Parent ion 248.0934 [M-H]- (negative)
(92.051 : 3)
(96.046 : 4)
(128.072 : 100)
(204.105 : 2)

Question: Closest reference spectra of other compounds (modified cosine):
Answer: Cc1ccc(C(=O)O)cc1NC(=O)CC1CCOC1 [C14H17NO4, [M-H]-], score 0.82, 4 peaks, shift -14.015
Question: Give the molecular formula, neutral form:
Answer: C13H15NO4
Question: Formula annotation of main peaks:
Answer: 128.072 C6H10NO2-, 96.046 C5H6NO-
Question: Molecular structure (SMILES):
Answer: C(=O)(O)c1cccc(NC(=O)C(OC)C2CC2)c1
Question: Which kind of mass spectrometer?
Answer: Bruker timsTOF Pro 2
Question: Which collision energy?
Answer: 40 eV
Question: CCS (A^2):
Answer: 168.1
